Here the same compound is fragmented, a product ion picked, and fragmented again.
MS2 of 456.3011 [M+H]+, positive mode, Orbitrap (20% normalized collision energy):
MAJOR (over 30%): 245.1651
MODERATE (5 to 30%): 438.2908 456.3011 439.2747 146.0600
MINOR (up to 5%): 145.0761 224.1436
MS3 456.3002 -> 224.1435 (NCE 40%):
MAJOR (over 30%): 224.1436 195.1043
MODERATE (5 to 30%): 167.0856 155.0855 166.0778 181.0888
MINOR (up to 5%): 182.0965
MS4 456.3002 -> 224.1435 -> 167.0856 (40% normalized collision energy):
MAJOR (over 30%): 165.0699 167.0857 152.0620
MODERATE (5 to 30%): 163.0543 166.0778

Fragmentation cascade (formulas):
C30H38N3O+ -(C14H20N2O)-> C16H18N+ -(C3H7N)-> C13H11+
formula	C30H37N3O
smiles	C1(c2ccccn2)CC1C(=O)N(CC(N)C(C)CC)c1ccc(-c2ccc(CCC)cc2)cc1
name	(1R,2R)-2-PCCA
